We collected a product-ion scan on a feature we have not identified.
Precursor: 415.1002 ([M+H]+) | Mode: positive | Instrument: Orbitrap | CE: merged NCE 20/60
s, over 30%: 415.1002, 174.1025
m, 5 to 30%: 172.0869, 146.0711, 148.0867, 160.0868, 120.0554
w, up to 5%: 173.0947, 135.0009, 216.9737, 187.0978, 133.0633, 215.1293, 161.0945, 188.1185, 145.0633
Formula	C18H18N6O2S2
Smiles	CCn1c(C2CCN(S(=O)(=O)c3cccc4nsnc34)C2)nc2cccnc21
Name	4-[(3-{3-ETHYL-3H-IMIDAZO[4,5-B]PYRIDIN-2-YL}PYRROLIDIN-1-YL)SULFONYL]-2,1,3-BENZOTHIADIAZOLE
